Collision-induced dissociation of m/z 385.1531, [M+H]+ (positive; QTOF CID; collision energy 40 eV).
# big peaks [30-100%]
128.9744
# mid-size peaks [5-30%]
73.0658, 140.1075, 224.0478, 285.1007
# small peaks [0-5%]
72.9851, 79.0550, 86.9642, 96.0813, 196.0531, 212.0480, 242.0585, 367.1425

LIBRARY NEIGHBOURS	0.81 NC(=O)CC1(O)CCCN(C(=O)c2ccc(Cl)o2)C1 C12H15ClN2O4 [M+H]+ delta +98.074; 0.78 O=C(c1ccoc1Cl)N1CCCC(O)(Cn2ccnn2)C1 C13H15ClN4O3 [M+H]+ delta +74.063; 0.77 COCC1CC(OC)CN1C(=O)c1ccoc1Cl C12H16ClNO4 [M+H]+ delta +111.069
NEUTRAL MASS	384.1452
CANDIDATE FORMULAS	C11H25ClN8O3S (-0.2 ppm), C13H22F2N4O7 (+0.4 ppm), C15H28O9S (+1.1 ppm), C18H25ClN2O5 (+1.6 ppm), C22H25ClN2S (+8.1 ppm); 113 CHNOPSFCl formulas within 10 ppm
FORMULA	C18H25ClN2O5
FRAGMENTS	285.1007 C13H18ClN2O3+; 224.0478 C11H11ClNO2+; 128.9744 C5H2ClO2+
SMILES	CCC(OC)C(=O)N1CCOC2(CCN(C(=O)c3ccoc3Cl)CC2)C1
